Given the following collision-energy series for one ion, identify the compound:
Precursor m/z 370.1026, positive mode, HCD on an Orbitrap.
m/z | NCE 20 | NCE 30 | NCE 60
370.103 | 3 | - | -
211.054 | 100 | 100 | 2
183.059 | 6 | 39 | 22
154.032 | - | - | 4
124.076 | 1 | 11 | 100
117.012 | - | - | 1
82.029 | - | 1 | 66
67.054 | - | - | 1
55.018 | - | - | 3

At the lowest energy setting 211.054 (C9H11N2O2S+) is the base peak; at the highest, 124.076 (C7H10NO+) is.
1. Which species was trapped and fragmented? [M+H]+
2. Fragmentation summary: 211.054 C9H11N2O2S+, 183.059 C8H11N2OS+, 124.076 C7H10NO+
3. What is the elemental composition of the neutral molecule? C16H17F2N3O3S
4. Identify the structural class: Anilides
5. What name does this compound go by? MMP-9-IN-1
6. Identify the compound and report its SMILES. CCCc1cc(=O)[nH]c(SCC(=O)Nc2ccc(OC(F)F)cc2)n1
